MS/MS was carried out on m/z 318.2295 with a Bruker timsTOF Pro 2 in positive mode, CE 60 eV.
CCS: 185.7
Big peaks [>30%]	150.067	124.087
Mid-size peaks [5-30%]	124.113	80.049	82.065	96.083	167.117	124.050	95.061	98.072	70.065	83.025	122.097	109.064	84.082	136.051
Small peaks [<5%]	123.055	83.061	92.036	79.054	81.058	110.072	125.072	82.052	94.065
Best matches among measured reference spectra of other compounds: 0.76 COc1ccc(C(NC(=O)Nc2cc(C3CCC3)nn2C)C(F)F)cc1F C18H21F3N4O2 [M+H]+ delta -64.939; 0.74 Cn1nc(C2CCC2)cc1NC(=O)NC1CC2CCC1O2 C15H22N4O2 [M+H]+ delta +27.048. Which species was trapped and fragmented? [M+H]+. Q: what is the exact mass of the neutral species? 317.2216. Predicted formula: C17H27N5O. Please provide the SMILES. Cn1nc(C2CCC2)cc1NC(=O)NC1CCN(C2CC2)CC1.
